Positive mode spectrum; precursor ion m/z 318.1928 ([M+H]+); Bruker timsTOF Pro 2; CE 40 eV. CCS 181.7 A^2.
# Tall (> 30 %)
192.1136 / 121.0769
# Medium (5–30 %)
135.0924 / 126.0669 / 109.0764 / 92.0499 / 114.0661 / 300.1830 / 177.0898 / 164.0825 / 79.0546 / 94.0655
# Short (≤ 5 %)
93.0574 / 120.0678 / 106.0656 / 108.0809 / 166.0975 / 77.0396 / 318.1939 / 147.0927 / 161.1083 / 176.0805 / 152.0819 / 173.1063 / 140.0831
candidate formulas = C16H23N5O2 (+1.1 ppm), C11H26F3N5S (-1.8 ppm), C11H24ClN9 (+3.8 ppm), C13H27N5O2S (-9.5 ppm); 15 CHNOPSFCl formulas within 10 ppm
formula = C16H23N5O2
fragments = 192.1136 C10H14N3O+, 135.0924 C8H11N2+, 126.0669 C5H8N3O+, 121.0769 C7H9N2+, 109.0764 C6H9N2+
groups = alcohol, pyridine
smiles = N(CC1CC(c2nn(C)c(=O)n2C)CC1O)c1cccc(C)n1
